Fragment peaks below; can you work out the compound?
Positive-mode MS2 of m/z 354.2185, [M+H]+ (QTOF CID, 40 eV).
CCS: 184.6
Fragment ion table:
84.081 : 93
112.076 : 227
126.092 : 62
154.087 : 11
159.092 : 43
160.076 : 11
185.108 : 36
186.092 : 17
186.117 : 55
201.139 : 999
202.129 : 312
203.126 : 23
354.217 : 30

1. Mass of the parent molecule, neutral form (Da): 353.2103
2. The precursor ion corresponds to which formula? C21H28N3O2+
3. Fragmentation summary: 201.139 C13H17N2+, 186.117 C12H14N2+, 185.108 C12H13N2+, 159.092 C10H11N2+, 126.092 C7H12NO+, 112.076 C6H10NO+, 84.081 C5H10N+
4. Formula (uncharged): C21H27N3O2
5. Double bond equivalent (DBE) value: 10
6. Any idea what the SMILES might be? CC(=O)N1CCCC(C(=O)Nc2c(C(C)C)c(C)nc3ccccc23)C1
